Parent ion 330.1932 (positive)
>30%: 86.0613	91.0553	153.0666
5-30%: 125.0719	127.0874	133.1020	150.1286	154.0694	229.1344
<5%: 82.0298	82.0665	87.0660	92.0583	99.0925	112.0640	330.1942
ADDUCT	[M+H]+
NEUTRAL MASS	329.1852
CANDIDATE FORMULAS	C12H26F3N5S (-0.5 ppm), C11H29Cl2N7 (-0.7 ppm), C17H23N5O2 (+2.3 ppm), C16H28ClN3O2 (-3.3 ppm); 27 CHNOPSFCl formulas within 10 ppm
FORMULA	C17H23N5O2
DIAGNOSTIC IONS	91.0553 = benzyl/tropylium
SMILES	CCC(CNC(=O)c1cn(CC(=O)N(C)C)nn1)c1ccccc1
INSTRUMENT	Bruker timsTOF Pro 2
COLLISION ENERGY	stepped 20/40/60 eV
CCS	183.5
